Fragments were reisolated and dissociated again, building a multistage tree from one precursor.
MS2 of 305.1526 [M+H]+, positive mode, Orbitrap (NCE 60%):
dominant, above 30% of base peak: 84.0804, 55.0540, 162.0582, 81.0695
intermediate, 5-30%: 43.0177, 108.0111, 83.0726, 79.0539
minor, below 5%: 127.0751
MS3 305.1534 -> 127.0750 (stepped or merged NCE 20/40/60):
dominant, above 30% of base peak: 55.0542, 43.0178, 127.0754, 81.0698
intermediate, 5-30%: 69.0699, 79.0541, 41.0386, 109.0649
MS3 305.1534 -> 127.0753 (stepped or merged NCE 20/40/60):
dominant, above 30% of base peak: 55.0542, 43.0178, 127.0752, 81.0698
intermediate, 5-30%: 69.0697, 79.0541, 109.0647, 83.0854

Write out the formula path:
C13H25N2O4S+ -(C6H14N2O2S)-> C7H11O2+
C13H25N2O4S+ -(C6H14N2O2S)-> C7H11O2+
Question: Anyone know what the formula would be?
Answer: C13H24N2O4S
Question: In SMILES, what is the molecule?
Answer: CC1CC(C(=O)NC2CCCN(S(C)(=O)=O)C2)CCO1
